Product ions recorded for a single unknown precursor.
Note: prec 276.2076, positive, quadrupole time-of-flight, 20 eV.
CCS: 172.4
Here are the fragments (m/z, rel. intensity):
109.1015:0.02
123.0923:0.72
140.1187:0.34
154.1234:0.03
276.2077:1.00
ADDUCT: [M+H]+
FORMULA: C16H25N3O
SMILES: N(C(=O)CC1CC2CCC1C2)C(c1ncc[nH]1)C(C)C
